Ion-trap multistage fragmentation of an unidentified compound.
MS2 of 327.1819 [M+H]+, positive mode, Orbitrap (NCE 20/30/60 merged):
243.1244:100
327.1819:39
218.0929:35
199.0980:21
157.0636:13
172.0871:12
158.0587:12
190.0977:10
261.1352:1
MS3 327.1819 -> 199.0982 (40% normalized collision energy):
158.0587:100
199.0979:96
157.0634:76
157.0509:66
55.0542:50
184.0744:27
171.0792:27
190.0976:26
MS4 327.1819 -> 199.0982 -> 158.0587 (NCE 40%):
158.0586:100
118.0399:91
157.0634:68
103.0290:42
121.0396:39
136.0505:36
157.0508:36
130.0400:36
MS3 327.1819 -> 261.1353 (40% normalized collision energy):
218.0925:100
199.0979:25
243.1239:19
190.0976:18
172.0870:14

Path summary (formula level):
C18H23N4O2+ -(C7H12O2)-> C11H11N4+ -(C3H5)-> C8H6N4+
C18H23N4O2+ -(C5H6)-> C13H17N4O2+
- Give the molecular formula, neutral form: C18H22N4O2
- Can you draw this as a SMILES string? O=C(c1ccnc2nc(CC3CC3)[nH]c12)N1CCOCC12CCC2
